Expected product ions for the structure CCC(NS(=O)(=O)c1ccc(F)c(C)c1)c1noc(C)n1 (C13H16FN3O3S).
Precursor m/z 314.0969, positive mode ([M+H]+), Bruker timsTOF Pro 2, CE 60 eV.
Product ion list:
83.0302:419 89.0399:51 109.0456:999[C7H6F+]
Collision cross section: 168.8
